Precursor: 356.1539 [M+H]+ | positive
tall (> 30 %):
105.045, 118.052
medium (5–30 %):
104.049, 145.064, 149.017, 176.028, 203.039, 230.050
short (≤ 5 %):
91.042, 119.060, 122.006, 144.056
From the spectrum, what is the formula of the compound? C18H21N5OS. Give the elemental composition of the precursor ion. C18H22N5OS+. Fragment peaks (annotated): 230.050 C10H8N5S+; 203.039 C9H7N4S+. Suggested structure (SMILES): C12(CCCCC1)CN(c1nn3cc(-c4cccnc4)nc3s1)CCO2. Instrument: Orbitrap ID-X. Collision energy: NCE 75.
